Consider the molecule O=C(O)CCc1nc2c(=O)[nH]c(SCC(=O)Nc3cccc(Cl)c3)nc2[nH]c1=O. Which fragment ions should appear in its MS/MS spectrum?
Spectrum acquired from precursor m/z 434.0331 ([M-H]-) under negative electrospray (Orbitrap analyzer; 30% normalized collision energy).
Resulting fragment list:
strong, 30-100% at m/z 316.0601,360.0501.
medium, 5-30% at m/z 237.0445 [C9H9N4O2S-],263.0239 [C10H7N4O3S-].
weak, 0-5% at m/z 40.0067,151.0068,191.0567 [C8H7N4O2-],203.0569 [C9H7N4O2-],223.0288 [C8H7N4O2S-],267.0186 [C9H7N4O4S-],281.0344 [C10H9N4O4S-].
